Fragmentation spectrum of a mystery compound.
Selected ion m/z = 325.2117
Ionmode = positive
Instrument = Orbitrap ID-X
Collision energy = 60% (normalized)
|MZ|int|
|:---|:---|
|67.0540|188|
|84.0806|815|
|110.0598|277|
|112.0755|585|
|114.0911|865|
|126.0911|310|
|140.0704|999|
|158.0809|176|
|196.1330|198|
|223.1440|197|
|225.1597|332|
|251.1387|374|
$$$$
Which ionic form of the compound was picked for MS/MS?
[M+H]+
Neutral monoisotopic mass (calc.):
324.2049
Precursor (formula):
C17H29N2O4+
Product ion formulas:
251.1387 C13H19N2O3+, 225.1597 C12H21N2O2+, 140.0704 C7H10NO2+, 126.0911 C7H12NO+, 114.0911 C6H12NO+, 112.0755 C6H10NO+, 110.0598 C6H8NO+, 84.0806 C5H10N+
Which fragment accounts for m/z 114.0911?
C6H12NO+
Neutral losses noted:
C5H8O2 (C5H8O2 (Boc group as isobutene + CO2)) to 225.1597
Motif-indicating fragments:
84.0806 = tetrahydropyridinium (piperidine type)
Neutral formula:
C17H28N2O4
rdbe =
5
Substructure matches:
amide, carbamate, piperidine, pyrrolidine
Propose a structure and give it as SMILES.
CC(C)(C)OC(=O)N1CCCC(C(=O)N2CC3COCC3C2)C1
